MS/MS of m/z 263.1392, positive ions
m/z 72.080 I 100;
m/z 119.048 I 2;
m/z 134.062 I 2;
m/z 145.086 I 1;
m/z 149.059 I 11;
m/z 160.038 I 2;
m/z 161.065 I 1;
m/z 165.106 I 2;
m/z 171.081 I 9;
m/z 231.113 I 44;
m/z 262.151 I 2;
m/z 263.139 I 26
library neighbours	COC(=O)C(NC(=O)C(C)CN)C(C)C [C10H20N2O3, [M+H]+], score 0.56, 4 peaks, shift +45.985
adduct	[M+H]+
candidate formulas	C14H18N2O3 (+0.7 ppm), C7H18N8OS (-1.9 ppm), C8H19N6O2P (+4.6 ppm), C9H18F4N2O2 (+5.7 ppm), C12H15FN6 (-8.8 ppm); 13 CHNOPSFCl formulas within 10 ppm
formula	C14H18N2O3
groups	ester; methoxy; urea; benzene ring
smiles	COC(=O)c1cccc(CNC(=O)NC2CC2C)c1
name	methyl 3-({[(2-methylcyclopropyl)carbamoyl]amino}methyl)benzoate
instrument	Bruker timsTOF Pro 2
collision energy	20 eV
ccs	162.6
